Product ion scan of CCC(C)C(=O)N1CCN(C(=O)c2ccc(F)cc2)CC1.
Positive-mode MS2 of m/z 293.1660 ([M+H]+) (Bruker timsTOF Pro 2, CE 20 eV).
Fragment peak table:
123.024	24
209.109	100
293.167	4
Collision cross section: 171.9
